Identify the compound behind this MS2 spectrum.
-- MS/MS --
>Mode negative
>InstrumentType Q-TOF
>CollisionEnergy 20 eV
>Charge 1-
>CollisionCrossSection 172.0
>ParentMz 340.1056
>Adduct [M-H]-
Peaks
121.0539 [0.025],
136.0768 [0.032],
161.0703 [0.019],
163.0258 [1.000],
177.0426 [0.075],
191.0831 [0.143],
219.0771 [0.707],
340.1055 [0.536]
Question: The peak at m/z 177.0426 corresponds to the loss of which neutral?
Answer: C9H9NO2
Question: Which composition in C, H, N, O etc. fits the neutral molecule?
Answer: C16H15N5O4
Question: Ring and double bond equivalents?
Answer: 12
Question: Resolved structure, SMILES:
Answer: COc1ccc(C)cc1NC(=O)Cn1c(-c2cnccn2)noc1=O
